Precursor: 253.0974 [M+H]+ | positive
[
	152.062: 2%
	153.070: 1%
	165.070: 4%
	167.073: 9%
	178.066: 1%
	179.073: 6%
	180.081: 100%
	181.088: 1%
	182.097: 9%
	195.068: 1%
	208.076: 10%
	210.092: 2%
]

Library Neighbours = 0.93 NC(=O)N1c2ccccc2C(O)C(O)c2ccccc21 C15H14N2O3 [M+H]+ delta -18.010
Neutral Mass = 252.0899
Candidate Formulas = C15H12N2O2 (+1.0 ppm), C12H16ClF3 (+3.4 ppm), C7H16N4O4S (+3.6 ppm), C10H13ClN6 (+4.4 ppm); 11 CHNOPSFCl formulas within 5 ppm
Formula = C15H12N2O2
Precursor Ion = C15H13N2O2+
Fragments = 208.076 C14H10NO+, 182.097 C13H12N+, 180.081 C13H10N+, 179.073 C13H9N+, 167.073 C12H9N+
Neutral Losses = CH3NO (formamide (or NH3 + CO)) to 208.076
Class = Dibenzazepines
Smiles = NC(=O)N1c2ccccc2CC(=O)c2ccccc21
Name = Oxcarbazepine
Instrument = Orbitrap ID-X
Collision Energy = NCE 60
